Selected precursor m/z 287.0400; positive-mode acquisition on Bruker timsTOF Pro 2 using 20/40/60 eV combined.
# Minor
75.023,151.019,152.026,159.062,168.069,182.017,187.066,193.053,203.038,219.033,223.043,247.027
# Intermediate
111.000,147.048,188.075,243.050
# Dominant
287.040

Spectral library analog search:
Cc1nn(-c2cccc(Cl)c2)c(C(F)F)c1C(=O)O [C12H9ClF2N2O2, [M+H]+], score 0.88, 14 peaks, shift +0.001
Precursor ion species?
[M+H]+
Which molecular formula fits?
C12H9ClF2N2O2
What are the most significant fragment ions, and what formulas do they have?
247.027 C12H8ClN2O2+, 243.050 C11H10ClF2N2+, 223.043 C11H9ClFN2+, 203.038 C11H8ClN2+
Structure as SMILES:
Cc1nn(-c2ccccc2Cl)c(C(F)F)c1C(=O)O
